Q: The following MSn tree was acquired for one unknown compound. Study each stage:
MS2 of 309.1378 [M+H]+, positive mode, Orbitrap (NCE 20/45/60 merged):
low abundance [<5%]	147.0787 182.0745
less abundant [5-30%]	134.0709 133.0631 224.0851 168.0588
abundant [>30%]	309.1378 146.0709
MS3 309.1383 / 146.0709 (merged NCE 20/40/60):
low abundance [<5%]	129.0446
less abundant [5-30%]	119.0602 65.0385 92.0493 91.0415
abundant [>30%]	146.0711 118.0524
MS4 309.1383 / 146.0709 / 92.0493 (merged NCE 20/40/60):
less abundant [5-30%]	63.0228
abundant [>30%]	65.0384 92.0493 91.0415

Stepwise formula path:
C14H21N4O2S+, minus C6H13NO2S gives C8H8N3+, minus C2H2N2 gives C6H6N+
{"formula": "C14H20N4O2S", "smiles": "CCCS(=O)(=O)N1CCN(c2nc3ccccc3[nH]2)CC1"}
